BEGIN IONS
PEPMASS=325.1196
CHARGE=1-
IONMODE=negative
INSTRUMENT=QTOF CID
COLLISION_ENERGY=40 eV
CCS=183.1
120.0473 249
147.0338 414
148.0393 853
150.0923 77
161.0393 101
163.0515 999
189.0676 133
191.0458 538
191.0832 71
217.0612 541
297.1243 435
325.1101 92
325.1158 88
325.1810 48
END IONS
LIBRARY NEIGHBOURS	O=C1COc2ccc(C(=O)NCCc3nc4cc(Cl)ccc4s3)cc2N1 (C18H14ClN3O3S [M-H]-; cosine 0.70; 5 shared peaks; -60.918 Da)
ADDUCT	[M-H]-
FORMULA	C18H18N2O4
SMILES	C(C)(Cc1ccc(O)cc1)NC(=O)c1ccc2c(c1)OCC(=O)N2
